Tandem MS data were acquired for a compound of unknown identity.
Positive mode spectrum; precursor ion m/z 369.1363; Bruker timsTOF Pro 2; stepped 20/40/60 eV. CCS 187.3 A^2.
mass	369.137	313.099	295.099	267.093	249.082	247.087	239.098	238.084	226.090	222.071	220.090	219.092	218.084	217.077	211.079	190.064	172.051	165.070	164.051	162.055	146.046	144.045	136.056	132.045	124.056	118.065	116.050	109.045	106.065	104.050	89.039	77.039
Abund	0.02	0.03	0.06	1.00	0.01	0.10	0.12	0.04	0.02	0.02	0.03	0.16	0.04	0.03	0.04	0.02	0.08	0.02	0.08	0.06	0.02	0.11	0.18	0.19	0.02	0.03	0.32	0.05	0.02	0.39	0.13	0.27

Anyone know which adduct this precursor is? [M+H]+. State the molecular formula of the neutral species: C19H17FN4O3. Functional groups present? ester; amide; benzene ring; aryl fluoride. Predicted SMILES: CCOC(=O)CN(C(=O)c1cn(-c2ccccc2)nn1)c1ccccc1F. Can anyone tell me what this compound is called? ethyl 2-[N-(2-fluorophenyl)-1-(1-phenyl-1H-1,2,3-triazol-4-yl)formamido]acetate.
